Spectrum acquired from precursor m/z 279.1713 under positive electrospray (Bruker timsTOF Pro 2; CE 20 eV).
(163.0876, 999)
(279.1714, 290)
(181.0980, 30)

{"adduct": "[M+H]+", "formula": "C15H22N2O3", "smiles": "c12c(C(=O)OCC3CCCCO3)nc(C)n1CCCC2"}
